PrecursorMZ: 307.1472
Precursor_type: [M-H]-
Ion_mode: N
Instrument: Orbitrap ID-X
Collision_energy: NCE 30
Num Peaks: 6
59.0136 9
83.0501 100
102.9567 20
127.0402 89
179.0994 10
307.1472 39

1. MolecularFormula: C16H21FN2O3
2. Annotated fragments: 179.0994 C10H12FN2-, 127.0402 C6H7O3-, 83.0501 C5H7O-, 59.0136 C2H3O2-
3. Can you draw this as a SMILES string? C(C)(CC(=O)O)CC(=O)N1CCN(c2ccc(F)cc2)CC1
4. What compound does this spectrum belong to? 5-[4-(4-fluorophenyl)piperazin-1-yl]-3-methyl-5-oxopentanoic acid
